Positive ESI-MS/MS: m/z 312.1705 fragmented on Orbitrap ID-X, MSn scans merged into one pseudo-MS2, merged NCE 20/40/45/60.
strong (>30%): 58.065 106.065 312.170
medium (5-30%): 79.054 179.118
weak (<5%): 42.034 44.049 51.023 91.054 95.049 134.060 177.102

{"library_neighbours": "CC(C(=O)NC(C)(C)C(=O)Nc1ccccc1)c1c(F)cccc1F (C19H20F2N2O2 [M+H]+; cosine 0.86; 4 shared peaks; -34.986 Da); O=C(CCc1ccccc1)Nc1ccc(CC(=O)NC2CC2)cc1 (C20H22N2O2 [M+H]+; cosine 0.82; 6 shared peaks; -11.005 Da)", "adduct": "[M]+", "formula": "C18H22N3O2+", "class": "Carboxylic acids and derivatives / Amino acids, peptides, and analogues", "name": "Carcainium", "smiles": "C[N+](C)(CC(=O)Nc1ccccc1)CC(=O)Nc1ccccc1"}
